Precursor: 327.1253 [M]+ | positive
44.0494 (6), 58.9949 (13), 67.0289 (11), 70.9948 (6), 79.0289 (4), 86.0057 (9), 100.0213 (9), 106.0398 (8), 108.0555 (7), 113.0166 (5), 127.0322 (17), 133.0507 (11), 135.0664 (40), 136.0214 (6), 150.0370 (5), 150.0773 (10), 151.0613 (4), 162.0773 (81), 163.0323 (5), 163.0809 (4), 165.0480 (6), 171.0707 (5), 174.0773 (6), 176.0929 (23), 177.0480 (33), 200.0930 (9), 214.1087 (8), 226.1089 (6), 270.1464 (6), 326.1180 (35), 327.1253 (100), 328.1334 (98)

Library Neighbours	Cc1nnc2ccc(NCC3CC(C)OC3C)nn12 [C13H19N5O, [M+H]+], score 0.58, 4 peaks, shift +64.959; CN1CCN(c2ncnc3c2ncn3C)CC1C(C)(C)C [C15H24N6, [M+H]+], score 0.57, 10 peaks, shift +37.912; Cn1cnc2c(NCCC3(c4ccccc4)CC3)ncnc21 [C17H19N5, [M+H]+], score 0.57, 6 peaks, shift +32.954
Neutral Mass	327.1266
Candidate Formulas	C14H27ClFNS2 (+0.3 ppm), C12H15F2N7O2 (+1.0 ppm), C15H17N7S (-2.3 ppm); 27 CHNOPSFCl formulas within 5 ppm
Formula	C15H17N7S
Name	7-methyl-6-[5-(1,3-thiazol-2-yl)-octahydropyrrolo[3,4-c]pyrrol-2-yl]-7H-purine
Smiles	Cn1cnc2ncnc(N3CC4CN(c5nccs5)CC4C3)c21
Instrument	Orbitrap ID-X, MSn scans merged into one pseudo-MS2
Collision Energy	merged NCE 20/40/45/60
